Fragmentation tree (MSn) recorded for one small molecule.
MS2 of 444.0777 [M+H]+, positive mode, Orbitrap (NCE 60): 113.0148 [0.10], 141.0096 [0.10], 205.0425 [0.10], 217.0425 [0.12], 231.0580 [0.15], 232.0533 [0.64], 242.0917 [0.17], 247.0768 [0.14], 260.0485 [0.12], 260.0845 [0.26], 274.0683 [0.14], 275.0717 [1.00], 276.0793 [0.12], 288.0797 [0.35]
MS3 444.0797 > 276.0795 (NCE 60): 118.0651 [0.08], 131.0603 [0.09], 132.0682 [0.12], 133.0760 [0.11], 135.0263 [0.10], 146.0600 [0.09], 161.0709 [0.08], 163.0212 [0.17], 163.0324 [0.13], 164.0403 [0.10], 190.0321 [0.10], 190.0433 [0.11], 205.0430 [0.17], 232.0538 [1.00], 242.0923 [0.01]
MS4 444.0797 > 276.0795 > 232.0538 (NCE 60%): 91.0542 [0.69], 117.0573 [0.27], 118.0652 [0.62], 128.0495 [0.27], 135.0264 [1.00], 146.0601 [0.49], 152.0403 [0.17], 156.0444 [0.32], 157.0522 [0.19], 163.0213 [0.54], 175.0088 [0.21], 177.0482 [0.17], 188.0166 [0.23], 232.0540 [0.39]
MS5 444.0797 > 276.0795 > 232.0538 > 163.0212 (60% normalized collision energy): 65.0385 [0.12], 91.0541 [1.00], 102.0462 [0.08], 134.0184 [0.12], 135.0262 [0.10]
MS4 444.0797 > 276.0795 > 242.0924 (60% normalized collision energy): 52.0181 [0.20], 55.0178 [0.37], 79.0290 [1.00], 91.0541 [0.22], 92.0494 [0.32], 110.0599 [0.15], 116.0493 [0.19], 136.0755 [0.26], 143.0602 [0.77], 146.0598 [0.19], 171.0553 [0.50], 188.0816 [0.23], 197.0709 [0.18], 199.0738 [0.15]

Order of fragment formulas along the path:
C21H19ClN3O4S+ -(C8H5ClO2)-> C13H14N3O2S+ -(C2H4O)-> C11H10N3OS+
C21H19ClN3O4S+ -(C8H5ClO2)-> C13H14N3O2S+ -(H2S)-> C13H12N3O2+
1. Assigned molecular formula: C21H18ClN3O4S
2. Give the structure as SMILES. Cc1sc(NC(=O)COc2ccc(Cl)cc2)nc1-c1ccc2c(c1)NC(=O)C(C)O2
